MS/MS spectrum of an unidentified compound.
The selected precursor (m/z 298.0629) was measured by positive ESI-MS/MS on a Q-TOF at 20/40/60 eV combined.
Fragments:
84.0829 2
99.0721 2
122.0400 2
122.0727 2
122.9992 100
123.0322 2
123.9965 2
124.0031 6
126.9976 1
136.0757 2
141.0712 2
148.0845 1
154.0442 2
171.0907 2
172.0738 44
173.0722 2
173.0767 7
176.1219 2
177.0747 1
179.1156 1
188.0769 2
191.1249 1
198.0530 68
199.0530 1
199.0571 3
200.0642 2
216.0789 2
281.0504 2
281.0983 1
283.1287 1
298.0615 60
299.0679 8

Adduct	[M+Na]+
Formula	C13H13N3O2S
Smiles	O=C(Nc1nccs1)NC1c2ccccc2CC1O
